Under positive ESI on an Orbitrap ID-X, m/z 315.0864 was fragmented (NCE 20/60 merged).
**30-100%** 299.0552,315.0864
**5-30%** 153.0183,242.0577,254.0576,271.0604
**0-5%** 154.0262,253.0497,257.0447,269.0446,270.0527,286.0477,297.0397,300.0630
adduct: [M+H]+
formula: C17H14O6
name: 4'-METHYLCHRYSOERIOL
smiles: COc1cc(-c2cc(=O)c3c(O)cc(O)cc3o2)ccc1OC
reported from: Artemisia ludoviciana, Artemisia frigida
